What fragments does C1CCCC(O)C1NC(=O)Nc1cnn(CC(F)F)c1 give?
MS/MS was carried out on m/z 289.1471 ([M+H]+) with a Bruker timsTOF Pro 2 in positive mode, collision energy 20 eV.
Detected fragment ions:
98.097:100[C6H12N+] 116.108:71[C6H14NO+] 271.137:64[C12H17F2N4O+] 289.148:60[C12H19F2N4O2+] 191.075:15[C6H9F2N4O+] 81.071:10[C6H9+] 174.048:5[C6H6F2N3O+] 79.055:2
